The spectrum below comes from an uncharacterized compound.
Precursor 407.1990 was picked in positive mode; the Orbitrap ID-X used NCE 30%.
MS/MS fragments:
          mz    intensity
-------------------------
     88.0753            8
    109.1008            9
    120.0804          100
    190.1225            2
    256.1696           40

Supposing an [M+H]+ ion, M works out to 407.1990 - 1.0073 = 406.1917 Da.
Taking C21H30N2O4S from the 58 candidates at 5 ppm (-2.2 ppm error, RDBE 8).
Product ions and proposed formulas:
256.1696 C17H22NO+, loss of C4H9NO3S
120.0804 C8H10N+, loss of C13H21NO4S
109.1008 C8H13+, loss of C13H18N2O4S
88.0753 C4H10NO+, loss of C17H21NO3S
Bond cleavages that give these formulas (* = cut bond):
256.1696 *Cc1ccccc1CNC(=O)CC1CC2CCC1C2
120.0804 *Cc1ccccc1CN*
109.1008 *CC1CC2CCC1C2
88.0753 *N1CCOCC1
The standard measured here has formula C21H30N2O4S and structure O=C(CC1CC2CCC1C2)NCc1ccccc1CS(=O)(=O)N1CCOCC1.
